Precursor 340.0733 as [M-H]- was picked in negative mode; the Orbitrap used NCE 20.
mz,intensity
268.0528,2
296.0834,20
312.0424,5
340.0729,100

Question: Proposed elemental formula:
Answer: C19H16ClNO3
Question: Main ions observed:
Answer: 312.0424 C17H11ClNO3-; 296.0834 C18H15ClNO-
Question: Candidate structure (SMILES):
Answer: O=C(O)c1c[nH]c2cc(Cl)c(-c3ccc(C4(O)CCC4)cc3)cc12
